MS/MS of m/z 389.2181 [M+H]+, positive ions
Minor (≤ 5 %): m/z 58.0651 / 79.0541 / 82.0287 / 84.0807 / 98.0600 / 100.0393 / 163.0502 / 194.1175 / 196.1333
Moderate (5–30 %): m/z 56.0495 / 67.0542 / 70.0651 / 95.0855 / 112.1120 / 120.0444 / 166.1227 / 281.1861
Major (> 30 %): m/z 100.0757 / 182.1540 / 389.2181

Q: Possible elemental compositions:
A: C20H28N4O4 (-0.6 ppm), C11H30FN8O4P (-0.9 ppm), C20H34ClFN2S (-1.8 ppm), C13H25FN10O3 (+3.4 ppm); 36 CHNOPSFCl formulas within 5 ppm
Q: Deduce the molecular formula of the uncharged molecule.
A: C20H28N4O4
Q: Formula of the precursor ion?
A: C20H29N4O4+
Q: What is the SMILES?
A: O=C(CCc1nc(-c2ccco2)no1)N1CCC(CCN2CCOCC2)CC1
Q: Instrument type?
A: Orbitrap ID-X, MSn scans merged into one pseudo-MS2
Q: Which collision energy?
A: merged NCE 20/40/45/60
